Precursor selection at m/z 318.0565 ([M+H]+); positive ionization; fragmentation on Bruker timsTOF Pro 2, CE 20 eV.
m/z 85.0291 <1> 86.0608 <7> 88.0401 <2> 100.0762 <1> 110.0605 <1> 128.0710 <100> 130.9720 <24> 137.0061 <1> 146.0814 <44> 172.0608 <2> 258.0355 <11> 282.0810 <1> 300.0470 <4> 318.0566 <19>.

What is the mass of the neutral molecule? 317.0489. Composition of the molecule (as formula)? C13H16ClNO4S. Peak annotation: 146.0814 C6H12NO3+, 130.9720 C5H4ClS+, 128.0710 C6H10NO2+. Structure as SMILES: O=C(O)CC1CN(C(=O)CCc2ccc(Cl)s2)CCO1.
